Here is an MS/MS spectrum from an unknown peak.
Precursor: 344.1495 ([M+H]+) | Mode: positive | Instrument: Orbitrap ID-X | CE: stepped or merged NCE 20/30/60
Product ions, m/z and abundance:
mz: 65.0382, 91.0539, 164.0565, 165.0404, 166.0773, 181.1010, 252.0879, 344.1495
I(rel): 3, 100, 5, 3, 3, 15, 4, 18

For [M+H]+ the neutral molecule weighs 344.1495 - 1.0073 = 343.1422.
25 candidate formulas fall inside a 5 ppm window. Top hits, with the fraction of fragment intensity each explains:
C20H25NS2 -1.8 ppm, 94%
C12H18F5N5O -2.7 ppm, 92%
C20H17N5O -3.2 ppm, 98%
C13H22N5O4P +3.7 ppm, 95%
C12H19ClFN9 -4.0 ppm, 94%
Selected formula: C20H17N5O (error -3.2 ppm, RDBE 15).
Fragment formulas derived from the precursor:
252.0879 C13H10N5O+, loss of toluene (C7H8)
181.1010 C14H13+, loss of C6H5N5O
164.0565 C6H6N5O+, loss of C14H12
91.0539 C7H7+, loss of C13H11N5O; benzyl/tropylium
Spectrum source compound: O=C(c1nc2ncccn2n1)N(Cc1ccccc1)Cc1ccccc1, C20H17N5O.
